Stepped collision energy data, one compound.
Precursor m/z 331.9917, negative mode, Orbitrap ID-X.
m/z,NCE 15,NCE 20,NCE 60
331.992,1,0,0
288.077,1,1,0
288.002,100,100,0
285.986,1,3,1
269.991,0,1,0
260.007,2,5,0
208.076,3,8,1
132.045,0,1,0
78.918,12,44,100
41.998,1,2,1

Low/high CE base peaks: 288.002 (C14H11BrNO-) / 78.918 (Br-).
How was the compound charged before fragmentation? [M-H]-. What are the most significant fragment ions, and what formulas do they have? 288.002 C14H11BrNO-, 78.918 Br-. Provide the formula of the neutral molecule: C15H12BrNO3. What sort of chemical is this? Benzenoids > Benzene and substituted derivatives > Benzophenones. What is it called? Bromfenac. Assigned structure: Nc1c(CC(=O)O)cccc1C(=O)c1ccc(Br)cc1.
